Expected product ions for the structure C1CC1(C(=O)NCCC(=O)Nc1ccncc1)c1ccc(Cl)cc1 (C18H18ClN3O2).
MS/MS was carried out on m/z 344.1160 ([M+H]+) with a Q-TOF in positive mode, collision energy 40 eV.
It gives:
78.034 22
95.061 999
96.045 150
115.055 50
116.063 46
149.072 212
151.032 414
179.027 120
Collision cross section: 189.3
